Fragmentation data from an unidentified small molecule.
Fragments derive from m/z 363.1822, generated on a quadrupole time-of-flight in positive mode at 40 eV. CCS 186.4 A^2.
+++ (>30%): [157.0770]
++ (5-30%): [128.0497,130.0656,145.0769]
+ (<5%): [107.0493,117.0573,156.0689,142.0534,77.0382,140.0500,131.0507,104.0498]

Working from [M+H]+: M = 363.1822 - 1.0073 = 362.1749 Da.
67 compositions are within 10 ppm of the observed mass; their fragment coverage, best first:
C18H23FN4O3 -1.4 ppm, 100%
C21H22N4O2 +1.8 ppm, 100%
C16H23ClN8 +4.2 ppm, 100%
Equal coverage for C21H22N4O2 and C16H23ClN8 in the MS/MS; the formula we report is C21H22N4O2 (+1.8 ppm, RDBE 13).
Consistent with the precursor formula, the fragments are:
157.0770 C10H9N2+, loss of C11H14N2O2
145.0769 C9H9N2+, loss of C12H14N2O2
130.0656 C9H8N+, loss of C12H15N3O2
128.0497 C9H6N+, loss of C12H17N3O2
Matched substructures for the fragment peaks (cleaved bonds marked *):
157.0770 *Cc1cnn(-c2ccccc2)c1
145.0769 *c1cnn(-c2ccccc2)c1
With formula C21H22N4O2, the structure that explains the spectrum is CN(Cc1cnn(-c2ccccc2)c1)C(=O)NCC1Cc2ccccc2O1.
